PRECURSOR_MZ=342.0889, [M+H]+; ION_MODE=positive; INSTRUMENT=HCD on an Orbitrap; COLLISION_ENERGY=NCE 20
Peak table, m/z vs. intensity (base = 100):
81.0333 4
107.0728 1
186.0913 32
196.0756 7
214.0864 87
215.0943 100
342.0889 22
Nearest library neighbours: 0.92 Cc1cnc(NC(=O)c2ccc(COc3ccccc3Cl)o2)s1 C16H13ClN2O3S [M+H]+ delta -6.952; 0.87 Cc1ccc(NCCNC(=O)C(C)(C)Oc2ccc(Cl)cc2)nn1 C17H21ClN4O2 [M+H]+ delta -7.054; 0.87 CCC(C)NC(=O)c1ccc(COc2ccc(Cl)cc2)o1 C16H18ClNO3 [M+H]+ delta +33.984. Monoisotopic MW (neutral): 341.0819. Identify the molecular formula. C19H16ClNO3. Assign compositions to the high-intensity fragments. 215.0943 C13H13NO2+; 214.0864 C13H12NO2+; 186.0913 C12H12NO+. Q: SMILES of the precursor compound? CN(C(=O)c1ccc(COc2ccccc2Cl)o1)c1ccccc1.
